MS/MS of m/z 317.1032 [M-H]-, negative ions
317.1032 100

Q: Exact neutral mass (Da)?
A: 318.1117
Q: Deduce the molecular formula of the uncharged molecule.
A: C18H14N4O2
Q: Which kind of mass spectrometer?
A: Orbitrap ID-X
Q: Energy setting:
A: NCE 20%
